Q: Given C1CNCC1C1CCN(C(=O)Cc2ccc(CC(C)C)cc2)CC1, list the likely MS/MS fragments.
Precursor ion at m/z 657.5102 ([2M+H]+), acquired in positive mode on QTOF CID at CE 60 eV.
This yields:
high, > 30 %: 155.1550 [C9H19N2+]; 329.2591 [C21H33N2O+]
mid, 5–30 %: 138.1277 [C9H16N+]; 147.1175 [C11H15+]
